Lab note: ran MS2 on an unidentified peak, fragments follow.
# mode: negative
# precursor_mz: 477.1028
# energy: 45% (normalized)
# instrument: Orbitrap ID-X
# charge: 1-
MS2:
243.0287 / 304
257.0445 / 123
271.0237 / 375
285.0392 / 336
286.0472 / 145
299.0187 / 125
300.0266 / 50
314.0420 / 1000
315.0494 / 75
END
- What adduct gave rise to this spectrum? [M-H]-
- Which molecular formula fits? C22H22O12
- What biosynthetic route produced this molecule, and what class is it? Shikimates and Phenylpropanoids / Flavonoids
- Compound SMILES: COc1cc(-c2oc3cc(O)cc(O)c3c(=O)c2OC2OC(CO)C(O)C(O)C2O)ccc1O
- Name: isorhamnetin-3-O-glucoside
